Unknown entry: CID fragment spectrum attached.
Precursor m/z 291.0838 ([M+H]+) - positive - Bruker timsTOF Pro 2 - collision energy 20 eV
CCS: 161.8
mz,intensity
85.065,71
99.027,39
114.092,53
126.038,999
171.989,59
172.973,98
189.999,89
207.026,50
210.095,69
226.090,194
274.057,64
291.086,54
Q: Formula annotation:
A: C11H18N2O3S2
Q: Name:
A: 3-methyl-N-[2-(5-sulfamoylthiophen-2-yl)ethyl]butanamide
Q: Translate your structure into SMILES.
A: CC(C)CC(=O)NCCc1ccc(S(N)(=O)=O)s1
